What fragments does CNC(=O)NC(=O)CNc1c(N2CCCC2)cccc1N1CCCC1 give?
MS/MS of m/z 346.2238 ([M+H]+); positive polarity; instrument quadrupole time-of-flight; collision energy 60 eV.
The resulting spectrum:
146.072,33; 186.103,51; 187.116,25; 188.119,100; 200.119,25; 201.125,14; 202.134,14; 215.155,17
